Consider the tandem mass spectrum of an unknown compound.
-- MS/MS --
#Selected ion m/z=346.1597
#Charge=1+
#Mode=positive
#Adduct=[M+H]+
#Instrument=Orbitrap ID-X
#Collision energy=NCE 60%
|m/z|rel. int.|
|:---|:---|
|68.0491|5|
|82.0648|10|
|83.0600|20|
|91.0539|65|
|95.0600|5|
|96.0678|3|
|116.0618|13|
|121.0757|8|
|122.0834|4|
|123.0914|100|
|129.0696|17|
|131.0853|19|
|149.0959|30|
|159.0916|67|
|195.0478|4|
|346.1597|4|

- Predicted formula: C18H23N3O2S
- Best-matching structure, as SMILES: Cc1nccn1CC1CN(S(=O)(=O)c2ccc3c(c2)CCCC3)C1
